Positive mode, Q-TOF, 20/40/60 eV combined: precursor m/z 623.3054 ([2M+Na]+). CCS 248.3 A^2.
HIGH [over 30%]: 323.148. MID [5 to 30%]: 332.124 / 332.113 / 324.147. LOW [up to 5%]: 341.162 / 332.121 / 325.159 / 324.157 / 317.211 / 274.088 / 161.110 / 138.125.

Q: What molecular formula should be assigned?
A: C16H20N4O2
Q: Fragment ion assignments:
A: 323.148 C16H20N4NaO2+
Q: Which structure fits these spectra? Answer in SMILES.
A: COC1CN(C(=O)c2cccc(-c3ncn[nH]3)c2)CCC1C
